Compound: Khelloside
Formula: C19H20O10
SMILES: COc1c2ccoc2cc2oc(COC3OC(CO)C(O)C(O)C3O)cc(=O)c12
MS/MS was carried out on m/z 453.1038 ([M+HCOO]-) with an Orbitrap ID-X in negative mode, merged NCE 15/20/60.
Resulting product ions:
strong (>30%): 44.9979 [CHO2-] 407.0960 [C19H19O10-]
medium (5-30%): 71.0137 [C3H3O2-] 101.0244 [C4H5O3-] 161.0455 [C6H9O5-] 229.0132 [C12H5O5-] 245.0445 [C13H9O5-] 453.1011
